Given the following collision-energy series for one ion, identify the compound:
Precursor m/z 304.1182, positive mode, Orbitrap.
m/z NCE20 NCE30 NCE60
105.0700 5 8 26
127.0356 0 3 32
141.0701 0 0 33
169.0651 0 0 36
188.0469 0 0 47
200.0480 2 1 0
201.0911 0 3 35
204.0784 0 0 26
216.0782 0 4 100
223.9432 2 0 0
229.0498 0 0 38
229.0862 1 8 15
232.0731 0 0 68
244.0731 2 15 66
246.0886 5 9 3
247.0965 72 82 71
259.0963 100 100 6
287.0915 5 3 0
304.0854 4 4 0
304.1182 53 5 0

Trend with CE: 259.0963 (C15H15O4+) dominant early, 216.0782 (C13H12O3+) dominant late.
1. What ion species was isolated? [M+H]+
2. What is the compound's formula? C16H17NO5
3. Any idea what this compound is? 2-[(3-methoxy-6-oxo-7,8,9,10-tetrahydro-6H-benzo[c]chromen-4-yl)oxy]acetamide
4. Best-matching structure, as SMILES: COc1ccc2c3c(c(=O)oc2c1OCC(N)=O)CCCC3
